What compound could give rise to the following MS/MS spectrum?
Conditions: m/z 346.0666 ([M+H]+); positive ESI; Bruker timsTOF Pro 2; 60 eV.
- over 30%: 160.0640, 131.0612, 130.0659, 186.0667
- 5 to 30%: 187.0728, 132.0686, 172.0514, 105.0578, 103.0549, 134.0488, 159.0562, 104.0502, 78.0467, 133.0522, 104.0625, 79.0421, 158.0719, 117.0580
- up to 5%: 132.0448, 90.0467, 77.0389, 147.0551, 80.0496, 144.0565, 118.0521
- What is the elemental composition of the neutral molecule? C16H12FN3O3S
- Which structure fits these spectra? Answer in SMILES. O=c1ccc(-c2cccc(NS(=O)(=O)c3ccc(F)cc3)c2)n[nH]1
